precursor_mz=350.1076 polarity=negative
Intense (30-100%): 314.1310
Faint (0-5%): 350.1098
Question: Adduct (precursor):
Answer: [M+Cl]-
Question: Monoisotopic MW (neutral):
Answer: 315.1383
Question: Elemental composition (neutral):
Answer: C17H18FN3O2
Question: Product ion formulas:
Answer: 314.1310 C17H17FN3O2-
Question: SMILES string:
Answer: NC(=O)C1(NC(=O)c2cnc3ccc(F)cc3c2)CCCCC1
Question: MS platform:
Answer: Orbitrap ID-X
Question: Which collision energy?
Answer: 20% (normalized)
